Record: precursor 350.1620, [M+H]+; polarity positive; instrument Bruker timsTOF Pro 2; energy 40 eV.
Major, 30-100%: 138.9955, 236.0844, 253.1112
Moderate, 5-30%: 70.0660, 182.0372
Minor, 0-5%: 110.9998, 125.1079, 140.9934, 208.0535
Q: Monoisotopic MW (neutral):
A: 349.1557
Q: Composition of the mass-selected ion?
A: C18H25ClN3O2+
Q: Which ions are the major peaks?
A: 253.1112 C13H18ClN2O+, 236.0844 C13H15ClNO+, 138.9955 C7H4ClO+
Q: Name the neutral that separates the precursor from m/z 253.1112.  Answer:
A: C5H7NO
Q: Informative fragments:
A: 70.0660 = pyrrolinium (proline/pyrrolidine immonium)
Q: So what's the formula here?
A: C18H24ClN3O2
Q: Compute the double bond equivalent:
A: 8
Q: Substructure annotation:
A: amide, secondary amine, benzene ring, piperidine, pyrrolidine, aryl chloride
Q: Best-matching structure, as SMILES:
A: O=C(NCC1CCCN(C(=O)c2cccc(Cl)c2)C1)C1CCCN1
